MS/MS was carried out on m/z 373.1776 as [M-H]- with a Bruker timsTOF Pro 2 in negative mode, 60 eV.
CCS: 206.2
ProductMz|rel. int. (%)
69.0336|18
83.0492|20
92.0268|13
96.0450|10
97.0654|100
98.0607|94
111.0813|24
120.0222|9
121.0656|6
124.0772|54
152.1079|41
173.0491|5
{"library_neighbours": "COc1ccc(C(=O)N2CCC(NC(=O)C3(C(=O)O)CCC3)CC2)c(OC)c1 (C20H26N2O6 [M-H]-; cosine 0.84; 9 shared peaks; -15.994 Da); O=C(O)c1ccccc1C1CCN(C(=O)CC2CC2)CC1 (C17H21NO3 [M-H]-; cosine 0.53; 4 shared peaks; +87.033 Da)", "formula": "C20H26N2O5", "groups": "carboxylic acid, amide, benzene ring, piperidine", "smiles": "CCOc1ccc(C(=O)N2CCC(NC(=O)C3(C(=O)O)CCC3)CC2)cc1"}
